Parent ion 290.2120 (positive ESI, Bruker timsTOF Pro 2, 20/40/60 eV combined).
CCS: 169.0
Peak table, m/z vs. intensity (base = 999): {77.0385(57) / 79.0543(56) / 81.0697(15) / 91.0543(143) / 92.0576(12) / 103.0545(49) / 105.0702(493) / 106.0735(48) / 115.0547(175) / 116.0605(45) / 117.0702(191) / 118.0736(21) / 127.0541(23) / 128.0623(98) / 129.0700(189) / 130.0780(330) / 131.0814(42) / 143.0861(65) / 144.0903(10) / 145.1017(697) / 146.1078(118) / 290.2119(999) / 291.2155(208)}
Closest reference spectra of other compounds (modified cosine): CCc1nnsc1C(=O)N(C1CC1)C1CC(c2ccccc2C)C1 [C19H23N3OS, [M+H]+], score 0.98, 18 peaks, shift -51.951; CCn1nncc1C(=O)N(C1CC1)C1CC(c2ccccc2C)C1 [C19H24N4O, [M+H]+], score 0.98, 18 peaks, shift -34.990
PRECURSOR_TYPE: [M+H]+
What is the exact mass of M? 289.2042
Which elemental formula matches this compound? C18H27NO2
Product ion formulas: 145.1017 C11H13+, 130.0780 C10H10+, 129.0700 C10H9+, 117.0702 C9H9+, 105.0702 C8H9+
Are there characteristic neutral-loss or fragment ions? 91.0543 = benzyl/tropylium; 77.0385 = phenyl
Structure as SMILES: Cc1cccc(C2CC(NCC3(CCO)CCOC3)C2)c1
